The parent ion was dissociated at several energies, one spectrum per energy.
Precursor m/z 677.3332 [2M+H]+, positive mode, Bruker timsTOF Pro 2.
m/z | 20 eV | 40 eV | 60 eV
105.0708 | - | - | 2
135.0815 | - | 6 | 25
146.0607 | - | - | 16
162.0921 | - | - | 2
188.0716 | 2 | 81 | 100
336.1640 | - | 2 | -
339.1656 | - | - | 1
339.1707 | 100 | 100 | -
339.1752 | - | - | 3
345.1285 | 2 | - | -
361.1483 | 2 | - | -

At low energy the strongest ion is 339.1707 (C20H23N2O3+), but at high energy 188.0716 (C11H10NO2+) outgrows it.
FRAGMENTS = 339.1707 C20H23N2O3+; 188.0716 C11H10NO2+; 146.0607 C9H8NO+; 135.0815 C9H11O+
FORMULA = C20H22N2O3
SMILES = COc1ccc(CCNC(=O)c2ccc3c(c2)CCN3C(C)=O)cc1
